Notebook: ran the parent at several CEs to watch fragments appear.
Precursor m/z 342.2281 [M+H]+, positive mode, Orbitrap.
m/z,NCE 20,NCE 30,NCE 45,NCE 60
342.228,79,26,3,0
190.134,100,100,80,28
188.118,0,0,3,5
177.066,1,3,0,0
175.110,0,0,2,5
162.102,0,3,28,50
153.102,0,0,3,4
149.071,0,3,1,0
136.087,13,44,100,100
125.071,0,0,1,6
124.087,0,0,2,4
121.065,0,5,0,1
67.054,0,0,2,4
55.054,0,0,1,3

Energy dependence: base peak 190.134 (C11H16N3+) at low CE -> 136.087 (C7H10N3+) at high CE.
1. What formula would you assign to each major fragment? 190.134 C11H16N3+; 162.102 C9H12N3+; 136.087 C7H10N3+
2. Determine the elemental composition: C19H27N5O
3. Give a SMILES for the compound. CCc1cnc(N2CCC(COc3ccc(C(C)(C)C)nn3)C2)nc1
